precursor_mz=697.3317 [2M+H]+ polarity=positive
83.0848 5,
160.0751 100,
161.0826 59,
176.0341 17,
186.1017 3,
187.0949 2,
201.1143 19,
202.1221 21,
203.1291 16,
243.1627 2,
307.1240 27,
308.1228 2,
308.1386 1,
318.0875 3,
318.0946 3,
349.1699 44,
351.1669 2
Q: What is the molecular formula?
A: C17H24N4O2S
Q: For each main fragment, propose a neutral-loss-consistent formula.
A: 203.1291 C11H15N4+; 201.1143 C11H13N4+; 161.0826 C8H9N4+; 83.0848 C6H11+
Q: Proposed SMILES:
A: c1ccc(-c2nncn2C(C)C)c(NS(=O)(=O)CC2CCCC2)c1
Q: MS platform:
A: Bruker timsTOF Pro 2
Q: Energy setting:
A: 60 eV
Q: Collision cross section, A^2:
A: 261.3
